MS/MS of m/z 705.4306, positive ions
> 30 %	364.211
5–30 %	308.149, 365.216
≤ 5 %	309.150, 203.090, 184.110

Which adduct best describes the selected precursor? [2M+Na]+. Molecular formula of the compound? C19H27N5O. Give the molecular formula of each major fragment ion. 364.211 C19H27N5NaO+; 308.149 C15H19N5NaO+. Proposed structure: CC(C)(C)n1ncnc1CNC(=O)NC1CCCc2ccccc2C1. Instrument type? Bruker timsTOF Pro 2. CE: stepped 20/40/60 eV. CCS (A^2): 271.2.
